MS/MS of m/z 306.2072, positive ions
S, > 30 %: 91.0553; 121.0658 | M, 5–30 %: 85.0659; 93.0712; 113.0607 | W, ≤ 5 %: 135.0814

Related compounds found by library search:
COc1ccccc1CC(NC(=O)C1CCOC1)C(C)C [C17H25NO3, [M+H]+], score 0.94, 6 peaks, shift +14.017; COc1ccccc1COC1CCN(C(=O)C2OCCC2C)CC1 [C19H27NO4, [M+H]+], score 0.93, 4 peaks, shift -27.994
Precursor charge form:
[M+H]+
Which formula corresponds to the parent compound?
C18H27NO3
Annotated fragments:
121.0658 C8H9O+, 93.0712 C7H9+, 91.0553 C7H7+
Any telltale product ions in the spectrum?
91.0553 = benzyl/tropylium
Which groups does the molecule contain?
amide; methoxy; benzene ring
Structure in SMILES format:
c1ccc(CC(NC(=O)C2CCCOC2)C(C)C)c(OC)c1
Instrument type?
Bruker timsTOF Pro 2
Which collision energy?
40 eV
Collision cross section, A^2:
169.3
